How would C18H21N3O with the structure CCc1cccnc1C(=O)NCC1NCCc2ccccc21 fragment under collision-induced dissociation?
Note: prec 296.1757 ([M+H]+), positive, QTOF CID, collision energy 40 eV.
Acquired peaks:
strong (>30%): 106.066 129.070 146.097
medium (5-30%): 117.070 131.074 132.081 278.166
CCS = 171.5
